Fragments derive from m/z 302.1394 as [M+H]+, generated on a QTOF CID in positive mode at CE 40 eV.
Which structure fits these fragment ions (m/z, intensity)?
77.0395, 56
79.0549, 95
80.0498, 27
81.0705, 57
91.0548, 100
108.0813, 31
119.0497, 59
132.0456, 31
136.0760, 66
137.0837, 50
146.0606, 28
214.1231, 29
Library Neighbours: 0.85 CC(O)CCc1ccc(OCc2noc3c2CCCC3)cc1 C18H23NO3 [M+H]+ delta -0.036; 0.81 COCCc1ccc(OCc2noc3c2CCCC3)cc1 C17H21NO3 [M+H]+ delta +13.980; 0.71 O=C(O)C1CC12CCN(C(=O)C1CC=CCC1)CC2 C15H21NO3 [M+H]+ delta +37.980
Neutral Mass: 301.1314
Candidate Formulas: C14H20FNO5 (-1.4 ppm), C17H19NO4 (+2.4 ppm), C11H21F2NO6 (-5.2 ppm), C12H19F4NO3 (+6.7 ppm); 31 CHNOPSFCl formulas within 10 ppm
Formula: C17H19NO4
Precursor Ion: C17H20NO4+
Diagnostic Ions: 91.0548 = benzyl/tropylium; 77.0395 = phenyl
Groups: ester; methoxy; benzene ring
Smiles: COC(=O)Cc1ccc(OCc2noc3c2CCCC3)cc1
Name: methyl 2-{4-[(4,5,6,7-tetrahydro-1,2-benzoxazol-3-yl)methoxy]phenyl}acetate
